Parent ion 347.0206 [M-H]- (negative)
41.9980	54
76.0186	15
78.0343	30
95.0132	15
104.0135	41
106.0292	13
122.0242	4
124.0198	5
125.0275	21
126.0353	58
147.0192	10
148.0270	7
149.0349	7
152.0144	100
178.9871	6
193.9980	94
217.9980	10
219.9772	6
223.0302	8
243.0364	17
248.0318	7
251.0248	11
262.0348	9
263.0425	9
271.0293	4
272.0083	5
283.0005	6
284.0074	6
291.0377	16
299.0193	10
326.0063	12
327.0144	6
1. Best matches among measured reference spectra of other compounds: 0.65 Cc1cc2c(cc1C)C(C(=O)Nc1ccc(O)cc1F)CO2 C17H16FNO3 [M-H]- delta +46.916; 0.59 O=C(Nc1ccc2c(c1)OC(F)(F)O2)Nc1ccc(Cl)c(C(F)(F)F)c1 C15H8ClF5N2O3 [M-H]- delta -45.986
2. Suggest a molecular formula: C14H9ClF4N2O2
3. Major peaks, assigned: 299.0193 C13H7ClF3N2O-; 291.0377 C14H6F3N2O2-; 263.0425 C13H6F3N2O-; 193.9980 C7H4ClF3N-; 106.0292 C6H4NO-; 78.0343 C5H4N-; 76.0186 C5H2N-; 41.9980 CNO-
4. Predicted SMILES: O=C(Nc1ccc(Cl)c(C(F)(F)F)c1)Nc1ccc(O)cc1F
5. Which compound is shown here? 1-(4-chloro-3-(trifluoromethyl)phenyl)-3-(2-fluoro-4-hydroxyphenyl)urea
6. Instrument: Orbitrap ID-X
7. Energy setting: NCE 60%
